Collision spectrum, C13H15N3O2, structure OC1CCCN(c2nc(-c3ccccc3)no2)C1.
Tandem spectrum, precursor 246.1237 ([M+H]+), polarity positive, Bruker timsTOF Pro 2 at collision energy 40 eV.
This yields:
65.0388	11	C5H5+
67.0421	4	C4H5N+
67.0544	20	C5H7+
77.0389	7	C6H5+
82.0286	6
82.0658	13	C5H8N+
84.0810	100	C5H10N+
85.0654	13	C5H9O+
92.0499	6
104.0501	16
145.0409	13	C8H5N2O+
